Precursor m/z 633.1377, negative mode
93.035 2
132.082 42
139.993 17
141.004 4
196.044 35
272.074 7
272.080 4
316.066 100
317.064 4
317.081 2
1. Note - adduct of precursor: [2M-H]-
2. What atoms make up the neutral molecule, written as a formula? C16H15NO4S
3. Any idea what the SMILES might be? O=C(O)c1cccc(S(=O)(=O)N(CC=C)c2ccccc2)c1
4. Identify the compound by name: 3-[phenyl(prop-2-en-1-yl)sulfamoyl]benzoic acid
5. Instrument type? Bruker timsTOF Pro 2
6. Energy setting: stepped 20/40/60 eV
7. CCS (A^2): 236.6
